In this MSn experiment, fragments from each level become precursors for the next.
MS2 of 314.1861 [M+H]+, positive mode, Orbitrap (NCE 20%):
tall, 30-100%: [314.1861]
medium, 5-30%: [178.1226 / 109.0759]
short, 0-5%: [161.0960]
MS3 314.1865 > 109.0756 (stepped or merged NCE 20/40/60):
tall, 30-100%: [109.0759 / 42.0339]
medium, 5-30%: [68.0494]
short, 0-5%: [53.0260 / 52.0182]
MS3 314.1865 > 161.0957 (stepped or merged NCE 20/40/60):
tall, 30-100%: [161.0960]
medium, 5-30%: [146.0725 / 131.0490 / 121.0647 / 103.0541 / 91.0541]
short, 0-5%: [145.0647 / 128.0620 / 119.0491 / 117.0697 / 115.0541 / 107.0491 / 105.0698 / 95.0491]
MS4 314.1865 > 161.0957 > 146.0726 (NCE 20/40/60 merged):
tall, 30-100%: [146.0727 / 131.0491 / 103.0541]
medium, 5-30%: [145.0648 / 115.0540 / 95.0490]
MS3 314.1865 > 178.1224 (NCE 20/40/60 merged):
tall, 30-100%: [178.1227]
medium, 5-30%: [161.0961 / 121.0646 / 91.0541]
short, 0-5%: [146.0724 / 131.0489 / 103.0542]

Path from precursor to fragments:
C18H24N3O2+ -(C12H15NO2)-> C6H9N2+
C18H24N3O2+ -(C7H11N3O)-> C11H13O+ -(CH3)-> C10H10O+
C18H24N3O2+ -(C7H8N2O)-> C11H16NO+
1. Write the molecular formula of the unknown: C18H23N3O2
2. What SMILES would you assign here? COc1ccc(C2CCN(C(=O)Cc3c(C)n[nH]c3C)C2)cc1
